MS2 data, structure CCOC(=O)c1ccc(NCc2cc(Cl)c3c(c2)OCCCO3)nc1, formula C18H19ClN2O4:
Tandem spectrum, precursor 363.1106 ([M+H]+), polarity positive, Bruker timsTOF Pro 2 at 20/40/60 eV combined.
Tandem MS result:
strong (>30%): 197.037 [C10H10ClO2+] 169.006 [C8H6ClO2+] 363.111 [C18H20ClN2O4+]
medium (5-30%): 179.082 [C9H11N2O2+] 157.006 [C7H6ClO2+] 151.051 [C7H7N2O2+]
weak (<5%): 133.065 [C9H9O+] 77.039 [C6H5+]
Ion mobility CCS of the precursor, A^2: 189.8
